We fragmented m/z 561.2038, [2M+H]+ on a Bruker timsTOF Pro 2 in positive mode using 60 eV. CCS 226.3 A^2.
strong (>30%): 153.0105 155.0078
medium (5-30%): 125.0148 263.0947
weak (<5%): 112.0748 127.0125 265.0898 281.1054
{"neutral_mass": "280.0979", "precursor_ion": "C28H35Cl2N4O4+", "fragments": "263.0947 C14H16ClN2O+; 153.0105 C8H6ClO+; 125.0148 C7H6Cl+", "formula": "C14H17ClN2O2", "rdbe": "7", "groups": "amide; lactam; benzene ring; aryl chloride", "smiles": "Cc1c(Cl)cccc1C(=O)NCC1CCCC(=O)N1"}
